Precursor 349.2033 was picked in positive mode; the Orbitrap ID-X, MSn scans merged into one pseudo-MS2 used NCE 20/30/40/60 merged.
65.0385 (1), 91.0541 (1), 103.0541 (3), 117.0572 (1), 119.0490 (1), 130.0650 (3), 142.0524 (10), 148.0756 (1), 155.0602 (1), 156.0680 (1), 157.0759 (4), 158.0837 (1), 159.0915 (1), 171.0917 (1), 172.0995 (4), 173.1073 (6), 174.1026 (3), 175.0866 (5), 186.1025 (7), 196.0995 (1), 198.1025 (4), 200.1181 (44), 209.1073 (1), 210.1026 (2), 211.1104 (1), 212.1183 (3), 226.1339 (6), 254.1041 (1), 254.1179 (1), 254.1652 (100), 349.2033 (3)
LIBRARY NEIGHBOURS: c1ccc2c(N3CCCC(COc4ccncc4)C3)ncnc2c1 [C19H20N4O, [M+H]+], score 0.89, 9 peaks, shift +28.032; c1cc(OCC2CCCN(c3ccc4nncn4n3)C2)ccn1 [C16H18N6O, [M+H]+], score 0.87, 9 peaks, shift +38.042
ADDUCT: [M+H]+
CANDIDATE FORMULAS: C11H25FN10S (-2.3 ppm), C21H24N4O (+2.9 ppm), C15H26F2N4O3 (-3.7 ppm), C13H28N6O3S (+4.8 ppm); 18 CHNOPSFCl formulas within 5 ppm
FORMULA: C21H24N4O
SMILES: Cc1cc(C)c2ccc(N3CCCC(COc4ccncc4)C3)nc2n1
